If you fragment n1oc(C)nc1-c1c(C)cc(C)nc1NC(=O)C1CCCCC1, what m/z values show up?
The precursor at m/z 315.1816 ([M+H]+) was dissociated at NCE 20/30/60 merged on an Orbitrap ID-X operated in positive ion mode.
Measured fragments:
{55.054 <65.0> / 83.085 <80.0> / 91.054 <2.9> / 111.080 <2.6> / 163.098 <47.1> / 205.108 <81.5> / 315.181 <100.0>}
